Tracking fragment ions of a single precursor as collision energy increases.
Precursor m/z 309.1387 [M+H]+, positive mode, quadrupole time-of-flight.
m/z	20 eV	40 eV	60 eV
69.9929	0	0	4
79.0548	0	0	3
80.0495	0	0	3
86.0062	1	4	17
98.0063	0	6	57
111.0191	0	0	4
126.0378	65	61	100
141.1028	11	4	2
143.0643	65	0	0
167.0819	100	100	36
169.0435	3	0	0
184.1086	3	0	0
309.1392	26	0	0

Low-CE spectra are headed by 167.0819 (C8H11N2O2+); high-CE spectra are headed by 126.0378 (C6H8NS+).
Question: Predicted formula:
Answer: C14H20N4O2S
Question: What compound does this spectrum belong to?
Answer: 3-(5-tert-butyl-1,2-oxazol-3-yl)-1-[1-(1,3-thiazol-2-yl)propyl]urea
Question: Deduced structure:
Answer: CCC(NC(=O)Nc1cc(C(C)(C)C)on1)c1nccs1
